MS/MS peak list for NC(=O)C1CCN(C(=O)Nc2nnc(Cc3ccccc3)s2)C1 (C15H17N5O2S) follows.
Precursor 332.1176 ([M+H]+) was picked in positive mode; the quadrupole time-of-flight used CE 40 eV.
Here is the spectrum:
**++ 5 to 30%** 91.055 86.060 139.992 70.065
**+++ over 30%** 218.039 115.087 98.061
Ion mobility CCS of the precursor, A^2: 179.4
